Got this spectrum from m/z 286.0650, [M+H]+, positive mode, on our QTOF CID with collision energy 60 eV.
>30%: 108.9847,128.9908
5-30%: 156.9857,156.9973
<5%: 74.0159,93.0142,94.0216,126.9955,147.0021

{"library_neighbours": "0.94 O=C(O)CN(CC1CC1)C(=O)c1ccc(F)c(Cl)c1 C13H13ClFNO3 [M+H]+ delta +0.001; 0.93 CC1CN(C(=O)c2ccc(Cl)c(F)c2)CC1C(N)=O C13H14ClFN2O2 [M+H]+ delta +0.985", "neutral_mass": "285.0568", "candidate_formulas": "C22H7N (-0.4 ppm), C9H14F3N3S2 (-1.4 ppm), C13H13ClFNO3 (+3.2 ppm), C9H17FNO4PS (-8.0 ppm), C8H16ClN3O4S (+9.5 ppm); 41 CHNOPSFCl formulas within 10 ppm", "formula": "C13H13ClFNO3", "smiles": "O=C(O)CN(CC1CC1)C(=O)c1ccc(Cl)c(F)c1"}
